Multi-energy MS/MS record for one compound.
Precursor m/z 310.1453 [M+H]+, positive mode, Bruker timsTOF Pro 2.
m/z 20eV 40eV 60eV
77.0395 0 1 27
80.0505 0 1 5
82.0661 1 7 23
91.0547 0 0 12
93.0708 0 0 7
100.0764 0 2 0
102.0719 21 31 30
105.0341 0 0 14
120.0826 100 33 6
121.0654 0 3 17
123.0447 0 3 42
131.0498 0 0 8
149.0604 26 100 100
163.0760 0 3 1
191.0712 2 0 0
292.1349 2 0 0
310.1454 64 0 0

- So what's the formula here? C16H20FNO4
- Identify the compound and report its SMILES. O=C(CCc1ccc2c(c1)OCCO2)N1CC(F)CC1CO
